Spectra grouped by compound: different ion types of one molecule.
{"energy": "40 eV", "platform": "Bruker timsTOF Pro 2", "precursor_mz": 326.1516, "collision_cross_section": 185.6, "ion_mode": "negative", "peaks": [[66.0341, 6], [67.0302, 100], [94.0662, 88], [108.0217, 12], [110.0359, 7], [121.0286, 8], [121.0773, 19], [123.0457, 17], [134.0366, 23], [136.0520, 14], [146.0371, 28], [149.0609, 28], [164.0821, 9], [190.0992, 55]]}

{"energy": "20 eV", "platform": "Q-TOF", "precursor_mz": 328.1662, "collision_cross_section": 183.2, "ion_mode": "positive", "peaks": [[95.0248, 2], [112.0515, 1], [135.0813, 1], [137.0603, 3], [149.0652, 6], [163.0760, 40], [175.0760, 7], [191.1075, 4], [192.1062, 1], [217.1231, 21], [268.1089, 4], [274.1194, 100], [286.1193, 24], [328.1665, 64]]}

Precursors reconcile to 327.1589 from 326.1516 as [M-H]-; 327.1589 from 328.1662 as [M+H]+.
Anyone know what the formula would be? C18H21N3O3
Determine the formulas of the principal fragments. from the [M+H]+ precursor, 286.1193 C15H16N3O3+; 274.1194 C14H16N3O3+; 268.1089 C15H14N3O2+; 175.0760 C11H11O2+; 163.0760 C10H11O2+
Predicted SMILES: COc1ccc2c(c1)OCC(NC(=O)c1ccnn1C1CCC1)C2
